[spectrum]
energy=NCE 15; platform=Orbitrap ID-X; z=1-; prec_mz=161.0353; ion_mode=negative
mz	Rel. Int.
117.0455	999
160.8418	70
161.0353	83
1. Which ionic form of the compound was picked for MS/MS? [M-H]-
2. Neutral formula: C8H6N2O2
3. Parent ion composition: C8H5N2O2-
4. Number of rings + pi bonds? 7
5. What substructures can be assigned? carboxylic acid, benzene ring, pyrazole
6. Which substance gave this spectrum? Indazole-3-carboxylic acid
7. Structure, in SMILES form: O=C(O)c1n[nH]c2ccccc12
